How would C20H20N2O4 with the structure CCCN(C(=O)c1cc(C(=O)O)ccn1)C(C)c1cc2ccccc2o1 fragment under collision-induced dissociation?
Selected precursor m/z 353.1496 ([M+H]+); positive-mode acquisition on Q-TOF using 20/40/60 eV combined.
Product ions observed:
78.0343 28 C5H4N+
106.0292 11 C6H4NO+
115.0547 16 C9H7+
117.0704 21 C9H9+
124.0395 17 C6H6NO2+
145.0652 60 C10H9O+
163.0870 72 C9H11N2O+
166.0656 100 C12H8N+
191.0761 27
192.0811 32
202.1230 29 C13H16NO+
209.0914 23 C10H13N2O3+
220.0767 28
248.0735 14 C16H10NO2+
307.1444 53 C19H19N2O2+
335.1395 26 C20H19N2O3+
353.1500 95 C20H21N2O4+
